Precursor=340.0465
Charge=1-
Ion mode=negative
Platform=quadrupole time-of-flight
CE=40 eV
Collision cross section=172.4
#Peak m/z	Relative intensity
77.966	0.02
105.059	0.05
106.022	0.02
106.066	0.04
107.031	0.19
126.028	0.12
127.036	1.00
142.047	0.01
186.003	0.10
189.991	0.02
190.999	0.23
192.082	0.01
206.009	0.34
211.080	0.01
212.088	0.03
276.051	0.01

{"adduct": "[M-H]-", "neutral_mass": "341.0533", "formula": "C15H13F2NO4S", "rdbe": "9", "groups": "carboxylic acid; aniline nitrogen; sulfonamide; benzene ring; aryl fluoride", "smiles": "Cc1cc(S(=O)(=O)Nc2cccc(C(=O)O)c2C)c(F)cc1F"}
